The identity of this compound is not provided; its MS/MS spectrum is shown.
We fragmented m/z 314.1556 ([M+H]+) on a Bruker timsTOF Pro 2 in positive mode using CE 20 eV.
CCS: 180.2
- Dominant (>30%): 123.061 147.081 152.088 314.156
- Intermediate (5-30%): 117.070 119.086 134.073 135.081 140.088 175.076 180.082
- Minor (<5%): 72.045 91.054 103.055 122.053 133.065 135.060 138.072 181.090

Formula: C19H20FNO2
Smiles: O=C(COc1ccc2c(c1)CCC2)NCCc1cccc(F)c1
